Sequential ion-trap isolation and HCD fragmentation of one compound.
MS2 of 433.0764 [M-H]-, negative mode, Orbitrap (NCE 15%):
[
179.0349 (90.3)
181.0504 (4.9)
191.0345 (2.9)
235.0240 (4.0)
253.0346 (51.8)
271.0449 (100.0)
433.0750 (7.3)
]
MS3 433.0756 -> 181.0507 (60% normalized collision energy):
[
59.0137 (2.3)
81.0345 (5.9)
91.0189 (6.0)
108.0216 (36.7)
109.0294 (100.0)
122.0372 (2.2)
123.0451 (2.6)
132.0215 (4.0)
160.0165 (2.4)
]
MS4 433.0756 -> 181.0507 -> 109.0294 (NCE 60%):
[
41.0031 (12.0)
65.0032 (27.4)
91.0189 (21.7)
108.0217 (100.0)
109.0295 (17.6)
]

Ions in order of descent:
C20H17O11- -(C11H8O7)-> C9H9O4- -(C3H4O2)-> C6H5O2-
What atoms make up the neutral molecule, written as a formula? C20H18O11. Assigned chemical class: Phenylpropanoids and polyketides > Cinnamic acids and derivatives > Hydroxycinnamic acids and derivatives. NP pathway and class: Shikimates and Phenylpropanoids > Phenylpropanoids (C6-C3) > Cinnamic acids and derivatives. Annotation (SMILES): c1(O)ccc(C=CC(=O)OC(C(=O)O)C(O)(Cc2ccc(O)c(O)c2)C(=O)O)cc1O. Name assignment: Fukinolic acid. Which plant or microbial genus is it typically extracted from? Actaea.
